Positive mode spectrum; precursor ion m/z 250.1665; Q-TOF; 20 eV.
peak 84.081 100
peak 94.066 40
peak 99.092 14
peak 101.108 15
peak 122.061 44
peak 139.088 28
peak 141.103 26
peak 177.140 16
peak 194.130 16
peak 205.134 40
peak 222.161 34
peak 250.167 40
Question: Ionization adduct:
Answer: [M+H]+
Question: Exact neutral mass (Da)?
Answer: 249.1590
Question: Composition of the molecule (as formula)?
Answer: C12H19N5O
Question: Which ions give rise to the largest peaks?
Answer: 141.103 C7H13N2O+, 139.088 C7H11N2O+, 122.061 C7H8NO+, 101.108 C5H13N2+, 99.092 C5H11N2+, 94.066 C6H8N+, 84.081 C5H10N+
Question: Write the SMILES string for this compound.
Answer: NC1CCCN(C(=O)Cn2cc(C3CC3)nn2)C1
Question: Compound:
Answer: 1-(3-aminopiperidin-1-yl)-2-(4-cyclopropyl-1H-1,2,3-triazol-1-yl)ethan-1-one
